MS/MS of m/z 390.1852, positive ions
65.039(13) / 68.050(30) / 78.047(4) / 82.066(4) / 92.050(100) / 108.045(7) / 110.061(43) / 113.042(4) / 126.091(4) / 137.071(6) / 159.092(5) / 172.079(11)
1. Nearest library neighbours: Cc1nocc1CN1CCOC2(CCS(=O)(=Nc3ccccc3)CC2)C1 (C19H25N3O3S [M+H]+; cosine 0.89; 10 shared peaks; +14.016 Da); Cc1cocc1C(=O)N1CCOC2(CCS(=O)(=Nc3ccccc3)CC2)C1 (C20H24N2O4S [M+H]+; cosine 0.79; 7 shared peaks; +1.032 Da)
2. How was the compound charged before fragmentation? [M+H]+
3. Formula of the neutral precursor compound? C20H27N3O3S
4. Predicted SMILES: Cc1noc(C)c1CN1CCOC2(CCS(=O)(=Nc3ccccc3)CC2)C1
5. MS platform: Bruker timsTOF Pro 2
6. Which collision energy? 60 eV
7. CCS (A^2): 197.8
